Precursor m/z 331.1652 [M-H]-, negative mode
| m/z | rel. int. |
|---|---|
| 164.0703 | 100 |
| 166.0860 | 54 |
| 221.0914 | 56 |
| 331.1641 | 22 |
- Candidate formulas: C14H28F3O3P (-1.0 ppm), C18H24N2O4 (-3.4 ppm), C10H26ClFN6O3 (-4.3 ppm), C14H20N8O2 (+4.7 ppm); 18 CHNOPSFCl formulas within 5 ppm
- Deduce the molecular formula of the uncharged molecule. C18H24N2O4
- What's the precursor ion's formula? C18H23N2O4-
- Fragment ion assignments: 221.0914 C11H13N2O3-; 166.0860 C9H12NO2-; 164.0703 C9H10NO2-
- Top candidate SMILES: COC(=O)c1ccc(NC(=O)CNC(=O)C2CCCCC2)c(C)c1
- What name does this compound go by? Methyl 4-(2-(cyclohexanecarboxamido)acetamido)-3-methylbenzoate
- Which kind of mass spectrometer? Orbitrap ID-X
- CE: NCE 30
